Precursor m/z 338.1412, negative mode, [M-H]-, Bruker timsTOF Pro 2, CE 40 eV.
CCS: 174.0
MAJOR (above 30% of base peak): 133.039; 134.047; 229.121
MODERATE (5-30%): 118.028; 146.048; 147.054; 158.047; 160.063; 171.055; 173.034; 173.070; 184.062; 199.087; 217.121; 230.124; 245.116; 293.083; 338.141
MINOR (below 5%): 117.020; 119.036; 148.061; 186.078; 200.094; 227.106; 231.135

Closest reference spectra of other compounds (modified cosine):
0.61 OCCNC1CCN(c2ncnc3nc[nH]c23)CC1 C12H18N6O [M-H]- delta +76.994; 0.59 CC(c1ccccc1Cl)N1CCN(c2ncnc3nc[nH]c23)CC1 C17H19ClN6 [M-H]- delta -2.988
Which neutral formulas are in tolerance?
C13H21N7O2S (+2.2 ppm), C15H22ClN5O2 (+6.7 ppm), C7H21ClF3N9O (-7.3 ppm), C16H23FN3O2P (-8.0 ppm); 46 CHNOPSFCl formulas within 10 ppm
Formula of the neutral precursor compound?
C13H21N7O2S
Which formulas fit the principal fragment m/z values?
293.083 C11H13N6O2S-; 229.121 C11H13N6-; 217.121 C10H13N6-; 160.063 C7H6N5-; 158.047 C7H4N5-; 146.048 C6H4N5-; 134.047 C5H4N5-; 117.020 C5HN4-
Losses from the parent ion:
C2H7N (dimethylamine or ethylamine) to 293.083
Any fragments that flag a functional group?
134.047 = deprotonated adenine
What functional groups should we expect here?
sulfonamide; piperidine; imidazole; pyrimidine
Structure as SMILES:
N1(S(=O)(=O)N(C)C)CCCCC1CNc1ncnc2nc[nH]c12
